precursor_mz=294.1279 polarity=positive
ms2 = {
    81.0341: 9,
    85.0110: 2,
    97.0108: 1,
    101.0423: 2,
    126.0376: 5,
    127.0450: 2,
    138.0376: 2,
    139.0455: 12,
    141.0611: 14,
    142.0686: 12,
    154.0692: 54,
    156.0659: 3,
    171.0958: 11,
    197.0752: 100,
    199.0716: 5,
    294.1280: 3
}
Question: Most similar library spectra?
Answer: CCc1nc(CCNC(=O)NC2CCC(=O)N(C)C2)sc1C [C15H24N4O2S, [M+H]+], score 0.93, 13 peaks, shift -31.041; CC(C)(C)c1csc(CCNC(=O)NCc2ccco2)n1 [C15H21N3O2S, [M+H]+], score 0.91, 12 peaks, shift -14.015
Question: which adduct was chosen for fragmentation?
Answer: [M+H]+
Question: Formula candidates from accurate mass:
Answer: C14H19N3O2S (+2.8 ppm), C12H21FNO4P (+4.8 ppm), C7H19F3N5O2P (-7.6 ppm); 27 CHNOPSFCl formulas within 10 ppm
Question: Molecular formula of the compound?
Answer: C14H19N3O2S
Question: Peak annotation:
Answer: 197.0752 C9H13N2OS+; 154.0692 C8H12NS+; 142.0686 C7H12NS+; 141.0611 C7H11NS+; 139.0455 C7H9NS+
Question: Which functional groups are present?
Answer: urea, furan, thiazole
Question: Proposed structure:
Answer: CCc1nc(CCNC(=O)NCc2ccco2)sc1C
Question: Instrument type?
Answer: Bruker timsTOF Pro 2
Question: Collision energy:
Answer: 20/40/60 eV combined
Question: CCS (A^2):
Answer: 168.1
